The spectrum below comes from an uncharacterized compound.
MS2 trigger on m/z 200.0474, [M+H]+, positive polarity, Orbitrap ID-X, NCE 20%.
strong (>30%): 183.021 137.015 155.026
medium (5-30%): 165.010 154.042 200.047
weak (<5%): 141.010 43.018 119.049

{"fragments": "183.021 C9H8ClO2+; 165.010 C9H6ClO+; 155.026 C8H8ClO+; 154.042 C8H9ClN+; 141.010 C7H6ClO+; 137.015 C8H6Cl+", "formula": "C9H10ClNO2", "class": "Organic acids and derivatives > Carboxylic acids and derivatives", "groups": "carboxylic acid, primary amine, benzene ring, aryl chloride", "smiles": "c1cccc(Cl)c1C(C)(N)C(=O)O"}
